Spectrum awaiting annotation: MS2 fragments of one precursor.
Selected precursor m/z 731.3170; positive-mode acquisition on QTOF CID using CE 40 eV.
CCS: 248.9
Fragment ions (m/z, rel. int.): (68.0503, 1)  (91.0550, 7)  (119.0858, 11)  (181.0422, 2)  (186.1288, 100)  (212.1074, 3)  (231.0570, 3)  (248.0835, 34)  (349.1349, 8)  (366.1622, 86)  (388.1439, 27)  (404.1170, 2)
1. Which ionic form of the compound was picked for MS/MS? [2M+H]+
2. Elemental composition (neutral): C21H20FN3O2
3. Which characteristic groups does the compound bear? amide; benzene ring; aryl fluoride
4. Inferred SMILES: CC(Cc1ccccc1)n1cccc1C(=O)Nc1ccc(F)c(C(N)=O)c1
